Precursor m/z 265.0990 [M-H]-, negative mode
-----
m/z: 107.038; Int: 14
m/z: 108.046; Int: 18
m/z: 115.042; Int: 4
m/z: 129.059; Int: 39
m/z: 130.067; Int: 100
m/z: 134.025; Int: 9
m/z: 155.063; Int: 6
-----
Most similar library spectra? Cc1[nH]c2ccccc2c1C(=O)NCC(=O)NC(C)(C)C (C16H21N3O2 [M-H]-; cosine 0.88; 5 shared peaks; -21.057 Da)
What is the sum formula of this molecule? C16H14N2O2
Peak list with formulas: 130.067 C9H8N-; 129.059 C9H7N-; 108.046 C6H6NO-
Give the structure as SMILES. Cc1[nH]c2ccccc2c1C(=O)Nc1ccccc1O
MS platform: Bruker timsTOF Pro 2
Collision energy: 60 eV
CCS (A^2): 160.2
